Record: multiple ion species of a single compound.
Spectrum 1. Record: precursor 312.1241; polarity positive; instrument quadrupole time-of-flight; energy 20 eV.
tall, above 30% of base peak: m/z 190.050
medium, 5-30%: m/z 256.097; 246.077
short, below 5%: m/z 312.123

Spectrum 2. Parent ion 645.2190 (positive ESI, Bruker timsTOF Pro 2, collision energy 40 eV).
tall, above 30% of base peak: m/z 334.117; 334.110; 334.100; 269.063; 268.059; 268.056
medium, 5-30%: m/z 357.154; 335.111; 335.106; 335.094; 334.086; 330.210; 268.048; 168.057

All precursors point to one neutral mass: 311.1168 from 312.1241 as [M+H]+, 311.1149 from 645.2190 as [2M+Na]+.
Formula: C18H17NO4
Fragments: from the [2M+Na]+ precursor, 268.059 C15H10NO4+, 268.056 C13H11NNaO4+
Smiles: CCC(=O)Oc1cccc(N2C(=O)C3C4C=CC(C4)C3C2=O)c1
